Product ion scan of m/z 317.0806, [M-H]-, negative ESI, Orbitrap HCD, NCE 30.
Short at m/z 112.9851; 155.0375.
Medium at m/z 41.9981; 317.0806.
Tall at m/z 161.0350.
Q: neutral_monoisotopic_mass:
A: 318.0884
Q: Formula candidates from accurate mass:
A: C15H15ClN4O2 (-1.5 ppm), C13H19FN2O2S2 (+2.1 ppm), C12H21ClF2O3S (+3.4 ppm), C18H13F3O2 (+3.5 ppm), C18H16F2OS (-3.5 ppm); 40 CHNOPSFCl formulas within 5 ppm
Q: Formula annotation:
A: C15H15ClN4O2
Q: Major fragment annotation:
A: 161.0350 C8H5N2O2-, 155.0375 C7H8ClN2-, 41.9981 CNO-
Q: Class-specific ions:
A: 41.9981 = cyanate
Q: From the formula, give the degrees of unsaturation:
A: 10
Q: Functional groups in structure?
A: amide, benzene ring, pyrimidine, aryl chloride
Q: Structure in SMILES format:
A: CC(C)c1ncc(Cl)c(C(=O)Nc2ccc(C(N)=O)cc2)n1
